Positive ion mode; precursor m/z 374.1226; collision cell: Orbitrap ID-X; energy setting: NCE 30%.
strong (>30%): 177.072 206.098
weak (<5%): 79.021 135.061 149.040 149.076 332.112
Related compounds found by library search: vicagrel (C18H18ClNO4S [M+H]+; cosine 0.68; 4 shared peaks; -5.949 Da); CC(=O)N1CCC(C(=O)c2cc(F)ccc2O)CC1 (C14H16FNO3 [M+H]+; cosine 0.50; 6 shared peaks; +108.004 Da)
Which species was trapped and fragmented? [M+H]+
Give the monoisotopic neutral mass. 373.1148
Composition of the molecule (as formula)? C20H20FNO3S
Annotated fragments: 206.098 C12H13FNO+, 177.072 C11H10FO+, 149.076 C10H10F+
State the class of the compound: Thienopyridines
Best-matching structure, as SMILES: CC(=O)Oc1cc2c(s1)CCN(C(C(=O)C1CC1)c1ccccc1F)C2
Substance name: Prasugrel
